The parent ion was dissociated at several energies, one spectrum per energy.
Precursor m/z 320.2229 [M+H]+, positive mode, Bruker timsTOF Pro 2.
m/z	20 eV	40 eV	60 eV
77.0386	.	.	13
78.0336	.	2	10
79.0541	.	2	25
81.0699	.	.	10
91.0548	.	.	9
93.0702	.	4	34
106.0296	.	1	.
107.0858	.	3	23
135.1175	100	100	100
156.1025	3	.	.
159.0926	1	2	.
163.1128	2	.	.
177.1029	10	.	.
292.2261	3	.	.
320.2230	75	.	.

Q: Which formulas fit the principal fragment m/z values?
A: 135.1175 C10H15+, 107.0858 C8H11+, 93.0702 C7H9+, 79.0541 C6H7+, 77.0386 C6H5+
Q: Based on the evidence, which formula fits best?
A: C19H29NO3
Q: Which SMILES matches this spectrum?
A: CCOC(=O)C1CCN(C(=O)C23CC4CC(CC(C4)C2)C3)CC1
